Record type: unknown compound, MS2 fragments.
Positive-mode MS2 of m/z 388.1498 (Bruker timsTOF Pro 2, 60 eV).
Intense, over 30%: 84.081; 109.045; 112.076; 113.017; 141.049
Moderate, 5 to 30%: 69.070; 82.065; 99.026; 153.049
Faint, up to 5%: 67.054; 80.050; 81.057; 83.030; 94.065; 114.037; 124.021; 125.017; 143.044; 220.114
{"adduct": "[M+H]+", "formula": "C20H22FN3O2S", "groups": "amide, benzene ring, piperidine, thiazole, aryl fluoride", "smiles": "O=C(Nc1nc(C2CC2)cs1)C1CCCN(C(=O)Cc2ccc(F)cc2)C1"}
